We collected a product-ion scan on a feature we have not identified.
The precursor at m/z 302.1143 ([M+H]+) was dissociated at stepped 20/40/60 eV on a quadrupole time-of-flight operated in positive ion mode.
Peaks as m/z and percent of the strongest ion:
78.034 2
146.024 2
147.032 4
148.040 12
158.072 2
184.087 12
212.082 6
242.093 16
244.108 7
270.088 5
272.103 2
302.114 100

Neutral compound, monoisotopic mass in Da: 301.1063
Formula: C15H15N3O4
In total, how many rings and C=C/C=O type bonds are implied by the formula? 10
Proposed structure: COC(=O)C1CCc2nnc(-c3ccc4c(c3)OCO4)n2C1
